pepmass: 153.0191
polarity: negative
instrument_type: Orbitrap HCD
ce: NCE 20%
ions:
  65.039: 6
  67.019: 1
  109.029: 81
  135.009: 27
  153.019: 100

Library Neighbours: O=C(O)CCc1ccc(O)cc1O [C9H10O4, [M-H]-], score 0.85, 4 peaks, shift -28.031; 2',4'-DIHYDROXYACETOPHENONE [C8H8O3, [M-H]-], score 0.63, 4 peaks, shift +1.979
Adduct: [M-H]-
Candidate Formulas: C5H8F2OS (-0.1 ppm), C7H6O4 (-1.5 ppm)
Formula: C7H6O4
Fragments: 135.009 C7H3O3-; 109.029 C6H5O2-; 65.039 C5H5-
Neutral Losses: H2O (water) to 135.009, CO2 (carbon dioxide) to 109.029
Class: Benzene and substituted derivatives / Benzoic acids and derivatives
Np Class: Shikimates and Phenylpropanoids > Phenolic acids (C6-C1) > Simple phenolic acids
Groups: carboxylic acid; phenol; benzene ring
Smiles: c1(O)cccc(O)c1C(=O)O
Name: 2,6-DIHYDROXYBENZOIC ACID
Reported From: Olea europaea
